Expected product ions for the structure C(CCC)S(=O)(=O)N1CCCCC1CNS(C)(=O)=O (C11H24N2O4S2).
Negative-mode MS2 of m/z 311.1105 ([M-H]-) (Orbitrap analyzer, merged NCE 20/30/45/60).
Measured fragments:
strong (>30%): 191.0859 [C7H15N2O2S-]
medium (5-30%): 63.9622 [O2S-] 64.9700 [HO2S-] 78.9857 [CH3O2S-] 91.9811 [CH2NO2S-] 93.9967 [CH4NO2S-] 311.1103 [C11H23N2O4S2-]
weak (<5%): 78.9732 [HNO2S-] 183.0123
